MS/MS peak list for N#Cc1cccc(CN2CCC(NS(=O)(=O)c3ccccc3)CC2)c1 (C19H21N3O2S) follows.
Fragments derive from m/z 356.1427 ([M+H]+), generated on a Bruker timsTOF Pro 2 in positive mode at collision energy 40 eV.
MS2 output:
82.065 6 C5H8N+
89.039 5 C7H5+
116.050 100 C8H6N+
145.077 6 C9H9N2+
199.124 31 C13H15N2+
